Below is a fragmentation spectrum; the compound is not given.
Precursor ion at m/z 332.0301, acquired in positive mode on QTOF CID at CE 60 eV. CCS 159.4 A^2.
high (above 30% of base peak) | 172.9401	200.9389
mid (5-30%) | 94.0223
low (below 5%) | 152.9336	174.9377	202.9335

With [M+H]+ as the ion type, we get M = 332.0301 - 1.0073 = 331.0228.
The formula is C13H15BrFNO3 (+2.7 ppm, RDBE 6).
Fragments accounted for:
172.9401 C6H3BrF+, loss of C7H13NO3
152.9336 C6H2Br+, loss of C7H14FNO3
94.0223 C6H3F+, loss of C7H13BrNO3
Fragment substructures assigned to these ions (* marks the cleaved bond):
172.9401 *c1ccc(F)cc1Br
152.9336 *c1ccc(*)c(Br)c1
94.0223 *c1ccc(F)cc1*
Match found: C13H15BrFNO3 / COC1CC(CO)N(C(=O)c2ccc(F)cc2Br)C1
